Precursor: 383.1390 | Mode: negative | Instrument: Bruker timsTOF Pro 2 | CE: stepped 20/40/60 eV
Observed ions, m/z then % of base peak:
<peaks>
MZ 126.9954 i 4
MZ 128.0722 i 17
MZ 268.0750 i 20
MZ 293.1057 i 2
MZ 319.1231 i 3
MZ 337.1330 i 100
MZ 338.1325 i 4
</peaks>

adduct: [M+HCOO]-
precursor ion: C18H24ClN2O5-
neutral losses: CH2O2 (formic acid from the adduct) to 337.1330
formula: C17H23ClN2O3
rdbe: 7
smiles: O=C(NCc1cc(Cl)ccc1N1CCOCC1)C1CCOCC1
